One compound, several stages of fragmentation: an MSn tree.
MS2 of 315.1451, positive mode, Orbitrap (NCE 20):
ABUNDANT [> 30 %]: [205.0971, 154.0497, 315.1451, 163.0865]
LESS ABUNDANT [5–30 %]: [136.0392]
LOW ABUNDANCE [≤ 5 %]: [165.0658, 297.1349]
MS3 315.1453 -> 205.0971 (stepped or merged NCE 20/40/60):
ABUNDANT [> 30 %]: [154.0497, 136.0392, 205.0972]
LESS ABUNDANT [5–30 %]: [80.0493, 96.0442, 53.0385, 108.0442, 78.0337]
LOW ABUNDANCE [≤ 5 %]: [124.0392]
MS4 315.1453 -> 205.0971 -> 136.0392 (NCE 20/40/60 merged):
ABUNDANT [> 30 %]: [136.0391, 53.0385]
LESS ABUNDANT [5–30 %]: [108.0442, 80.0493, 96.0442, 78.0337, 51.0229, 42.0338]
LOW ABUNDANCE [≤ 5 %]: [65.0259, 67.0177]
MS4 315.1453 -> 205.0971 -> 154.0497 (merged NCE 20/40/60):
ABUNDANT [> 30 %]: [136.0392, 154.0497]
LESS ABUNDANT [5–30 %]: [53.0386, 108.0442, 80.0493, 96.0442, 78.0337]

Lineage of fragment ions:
C16H19N4O3+ -(C5H6N2O)-> C11H13N2O2+ -(C4H7N)-> C7H6NO2+
1. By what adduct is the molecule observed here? [M+H]+
2. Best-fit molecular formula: C16H18N4O3
3. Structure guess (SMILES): Cc1ccc(OC2CCN(C(=O)c3cccn(C)c3=O)C2)nn1
